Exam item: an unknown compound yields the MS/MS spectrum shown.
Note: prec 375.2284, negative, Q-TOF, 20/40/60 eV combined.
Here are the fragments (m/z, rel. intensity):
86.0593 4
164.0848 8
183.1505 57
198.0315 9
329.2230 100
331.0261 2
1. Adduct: [M+HCOO]-
2. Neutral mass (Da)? 330.2307
3. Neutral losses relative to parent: CH2O2 (formic acid from the adduct) to 329.2230
4. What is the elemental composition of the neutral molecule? C20H30N2O2
5. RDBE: 7
6. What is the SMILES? CCCC(=O)NCC1CCCN(C(=O)C(CC)c2ccccc2)C1
7. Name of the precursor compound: N-{[1-(2-phenylbutanoyl)piperidin-3-yl]methyl}butanamide
